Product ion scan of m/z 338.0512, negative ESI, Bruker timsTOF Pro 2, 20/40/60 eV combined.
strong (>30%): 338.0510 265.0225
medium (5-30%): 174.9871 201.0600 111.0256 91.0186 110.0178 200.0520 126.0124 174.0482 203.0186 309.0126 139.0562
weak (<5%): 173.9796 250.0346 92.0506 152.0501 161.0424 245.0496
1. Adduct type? [M-H]-
2. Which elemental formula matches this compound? C15H14FNO5S
3. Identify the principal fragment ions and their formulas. 265.0225 C12H8FNO3S-, 174.9871 C6H4FO3S-, 111.0256 C6H4FO-
4. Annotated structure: CCOc1cc(S(=O)(=O)Nc2cccc(C(=O)O)c2)ccc1F
5. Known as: 3-(3-ethoxy-4-fluorobenzenesulfonamido)benzoic acid
